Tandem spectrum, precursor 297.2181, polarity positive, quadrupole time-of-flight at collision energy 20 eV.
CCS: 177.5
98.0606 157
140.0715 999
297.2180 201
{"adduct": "[M+H]+", "candidate_formulas": "C13H29FN2O4 (-1.1 ppm), C16H28N2O3 (+2.8 ppm), C14H25FN6 (-5.6 ppm), C11H29ClN6O (+5.7 ppm), C16H28F4 (-6.4 ppm); 11 CHNOPSFCl formulas within 10 ppm", "formula": "C16H28N2O3", "name": "1-{3-[4-(2-methylpropoxy)piperidin-1-yl]-3-oxopropyl}pyrrolidin-2-one", "smiles": "CC(C)COC1CCN(C(=O)CCN2CCCC2=O)CC1"}
